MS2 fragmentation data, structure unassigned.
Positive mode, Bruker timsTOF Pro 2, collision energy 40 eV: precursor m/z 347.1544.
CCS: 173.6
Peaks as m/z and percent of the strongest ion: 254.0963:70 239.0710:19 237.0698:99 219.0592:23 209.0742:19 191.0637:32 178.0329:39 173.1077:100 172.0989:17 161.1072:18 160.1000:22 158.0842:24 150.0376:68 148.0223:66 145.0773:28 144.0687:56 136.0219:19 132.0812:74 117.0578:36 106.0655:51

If [M+H]+ is correct, the neutral compound is 347.1544 - 1.0073 = 346.1471 Da.
Within 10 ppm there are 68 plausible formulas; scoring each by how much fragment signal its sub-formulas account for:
C14H23FN4O3S -1.1 ppm, 97%
C17H22N4O2S +2.2 ppm, 100%
C15H27N2O3PS -2.5 ppm, 95%
C12H23ClN8S +4.7 ppm, 100%
C14H20F2N4O4 +5.4 ppm, 100%
C17H22N4O2S or C12H23ClN8S? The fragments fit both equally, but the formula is C17H22N4O2S (+2.2 ppm, RDBE 9).
Subformula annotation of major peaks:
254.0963 C11H16N3O2S+, loss of C6H7N
237.0698 C11H13N2O2S+, loss of C6H10N2
173.1077 C11H13N2+, loss of C6H10N2O2S
150.0376 C8H8NS+, loss of C9H15N3O2
148.0223 C8H6NS+, loss of C9H17N3O2
144.0687 C9H8N2+, loss of C8H15N2O2S
132.0812 C9H10N+, loss of C8H13N3O2S
Give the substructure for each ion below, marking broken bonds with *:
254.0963 *CN1CCN(c2ccccc2S(N)(=O)=O)CC1
237.0698 *CN1CCN(c2ccccc2S(*)(=O)=O)CC1
173.1077 *CN1CCN(c2ccccc2*)CC1
Solution: 2-{4-[2-(pyridin-4-yl)ethyl]piperazin-1-yl}benzene-1-sulfonamide (C17H22N4O2S), SMILES c1cccc(N2CCN(CCc3ccncc3)CC2)c1S(N)(=O)=O.
